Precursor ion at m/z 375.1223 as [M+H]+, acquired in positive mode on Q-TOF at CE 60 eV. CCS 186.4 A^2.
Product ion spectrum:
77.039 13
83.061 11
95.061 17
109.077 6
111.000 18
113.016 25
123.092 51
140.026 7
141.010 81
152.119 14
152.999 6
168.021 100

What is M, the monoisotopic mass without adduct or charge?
374.1146
For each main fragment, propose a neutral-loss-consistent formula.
168.021 C8H7ClNO+, 152.119 C8H14N3+, 141.010 C7H6ClO+, 123.092 C7H11N2+, 113.016 C6H6Cl+, 111.000 C6H4Cl+, 95.061 C5H7N2+, 77.039 C6H5+
Predicted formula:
C18H19ClN4O3
Structural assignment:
Cn1ccnc1C1CCN(C(=O)CN2C(=O)COc3ccc(Cl)cc32)C1
Identified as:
6-chloro-4-{2-[3-(1-methyl-1H-imidazol-2-yl)pyrrolidin-1-yl]-2-oxoethyl}-3,4-dihydro-2H-1,4-benzoxazin-3-one
